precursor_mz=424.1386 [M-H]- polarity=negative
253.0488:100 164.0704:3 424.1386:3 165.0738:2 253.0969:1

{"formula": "C23H23NO7", "precursor_ion": "C23H22NO7-", "class": "Flavonoids / Flavones", "smiles": "CC(C)CC(NC(=O)COc1cc(O)c2c(=O)cc(-c3ccccc3)oc2c1)C(=O)O", "instrument": "Orbitrap ID-X", "collision_energy": "20% (normalized)"}
